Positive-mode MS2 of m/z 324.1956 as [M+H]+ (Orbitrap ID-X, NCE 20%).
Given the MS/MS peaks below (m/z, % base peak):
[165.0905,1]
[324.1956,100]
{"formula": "C21H25NO2", "smiles": "COc1cc2c(cc1OC)C1CC(c3ccccc3)CCN1CC2"}
